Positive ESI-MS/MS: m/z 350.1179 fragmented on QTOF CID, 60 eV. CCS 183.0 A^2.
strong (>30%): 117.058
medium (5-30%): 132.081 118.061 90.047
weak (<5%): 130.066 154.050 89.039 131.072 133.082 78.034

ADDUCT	[M+H]+
NEUTRAL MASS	349.1096
FORMULA	C16H19N3O4S
RDBE	9
GROUPS	ester; methoxy; sulfonamide; pyridine
SMILES	COC(=O)c1cc(S(=O)(=O)NCC2(c3ccccn3)CC2)cn1C
